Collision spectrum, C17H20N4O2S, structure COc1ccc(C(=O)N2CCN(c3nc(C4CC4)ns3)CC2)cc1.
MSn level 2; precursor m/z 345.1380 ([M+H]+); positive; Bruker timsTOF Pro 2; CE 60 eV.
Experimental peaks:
77.039 = 64
79.055 = 6
92.026 = 26
107.049 = 34
135.044 = 100
160.076 = 3
204.102 = 3
CCS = 188.3
